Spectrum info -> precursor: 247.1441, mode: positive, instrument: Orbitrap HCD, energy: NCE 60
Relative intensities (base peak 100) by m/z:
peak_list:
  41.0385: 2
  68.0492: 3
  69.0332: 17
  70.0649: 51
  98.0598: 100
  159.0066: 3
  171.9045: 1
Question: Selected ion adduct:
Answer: [M+H]+
Question: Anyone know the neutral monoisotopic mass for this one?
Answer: 246.1368
Question: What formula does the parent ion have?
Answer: C14H19N2O2+
Question: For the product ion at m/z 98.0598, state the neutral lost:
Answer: C9H11NO
Question: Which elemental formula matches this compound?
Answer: C14H18N2O2
Question: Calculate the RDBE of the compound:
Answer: 7
Question: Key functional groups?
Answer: amide; lactam; benzene ring
Question: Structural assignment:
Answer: Cc1cccc(C)c1NC(=O)CN1CCCC1=O
Question: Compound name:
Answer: Nefiracetam
